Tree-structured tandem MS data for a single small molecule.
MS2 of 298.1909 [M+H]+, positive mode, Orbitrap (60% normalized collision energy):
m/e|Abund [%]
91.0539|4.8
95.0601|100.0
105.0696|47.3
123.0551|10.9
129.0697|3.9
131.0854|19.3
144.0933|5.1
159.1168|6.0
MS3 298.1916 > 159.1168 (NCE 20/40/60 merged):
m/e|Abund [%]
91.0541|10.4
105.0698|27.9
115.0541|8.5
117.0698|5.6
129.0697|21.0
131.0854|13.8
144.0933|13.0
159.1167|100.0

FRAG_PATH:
C18H24N3O+ -(C6H9N3O)-> C12H15+
1. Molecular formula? C18H23N3O
2. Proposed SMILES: Cc1ccc(C2CCCCN2C(=O)Cc2ccn(C)n2)cc1
